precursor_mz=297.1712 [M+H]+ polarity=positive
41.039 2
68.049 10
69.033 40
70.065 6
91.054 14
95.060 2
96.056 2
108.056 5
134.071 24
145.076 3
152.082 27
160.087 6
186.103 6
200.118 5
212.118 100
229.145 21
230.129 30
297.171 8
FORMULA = C17H20N4O
PRECURSOR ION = C17H21N4O+
SMILES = O=C(NC1CCc2nnc(Cc3ccccc3)n2C1)C1CC1
INSTRUMENT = Orbitrap ID-X
COLLISION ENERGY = NCE 45%
